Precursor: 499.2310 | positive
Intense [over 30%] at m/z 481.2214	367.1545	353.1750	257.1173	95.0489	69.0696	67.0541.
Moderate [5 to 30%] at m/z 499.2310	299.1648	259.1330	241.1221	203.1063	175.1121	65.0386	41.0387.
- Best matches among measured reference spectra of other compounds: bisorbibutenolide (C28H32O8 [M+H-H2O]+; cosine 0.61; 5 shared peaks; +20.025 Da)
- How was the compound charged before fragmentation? [M+H]+
- Which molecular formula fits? C28H34O8
- Fragment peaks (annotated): 353.1750 C22H25O4+, 257.1173 C16H17O3+, 95.0489 C6H7O+, 69.0696 C5H9+, 67.0541 C5H7+
- Is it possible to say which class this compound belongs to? Organoheterocyclic compounds > Dihydrofurans
- Biosynthetic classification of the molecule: Polyketides > Aromatic polyketides
- Substructures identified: lactone; ketone; alcohol
- Putative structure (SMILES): CC=CC=CC(O)=C1C(=O)C2(C)C(=O)C(C)(O)C1C(C1(C)OC(=O)C(C)=C1O)C2C(=O)CCC=CC
- Compound: Dihydrotrichotetronine
- Instrument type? Orbitrap ID-X, MSn scans merged into one pseudo-MS2
- Energy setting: merged NCE 20/30/40/60
